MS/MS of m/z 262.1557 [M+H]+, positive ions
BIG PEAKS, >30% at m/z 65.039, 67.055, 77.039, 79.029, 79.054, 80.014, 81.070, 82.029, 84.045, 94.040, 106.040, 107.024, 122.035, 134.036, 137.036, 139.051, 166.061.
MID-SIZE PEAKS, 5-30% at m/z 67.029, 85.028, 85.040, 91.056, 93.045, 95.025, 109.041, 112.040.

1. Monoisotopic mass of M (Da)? 261.1477
2. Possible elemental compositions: C14H19N3O2 (+2.7 ppm), C13H24ClNO2 (-4.3 ppm), C9H20ClN7 (+5.9 ppm), C9H19F4N3O (+7.7 ppm), C7H16FN9O (+8.6 ppm); 8 CHNOPSFCl formulas within 10 ppm
3. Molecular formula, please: C14H19N3O2
4. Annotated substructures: ester; methoxy; pyrrolidine; pyrimidine
5. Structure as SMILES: COC(=O)c1cnc(N2CCCC2C2CCC2)nc1
6. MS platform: Bruker timsTOF Pro 2
7. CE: 60 eV
8. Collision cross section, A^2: 161.0
